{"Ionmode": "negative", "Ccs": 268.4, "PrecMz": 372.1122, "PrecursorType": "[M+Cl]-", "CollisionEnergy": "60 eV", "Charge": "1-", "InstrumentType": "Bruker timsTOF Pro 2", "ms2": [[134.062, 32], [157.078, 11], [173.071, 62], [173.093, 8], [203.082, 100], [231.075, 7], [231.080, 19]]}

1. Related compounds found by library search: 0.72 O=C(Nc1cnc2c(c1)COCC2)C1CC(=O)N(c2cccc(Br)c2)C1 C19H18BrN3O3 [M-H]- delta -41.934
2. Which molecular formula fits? C19H19N3O3
3. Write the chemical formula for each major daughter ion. 203.082 C11H11N2O2-; 173.071 C10H9N2O-; 134.062 C8H8NO-
4. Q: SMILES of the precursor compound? O=C(Nc1cnc2c(c1)COCC2)C1CC(=O)N(c2ccccc2)C1
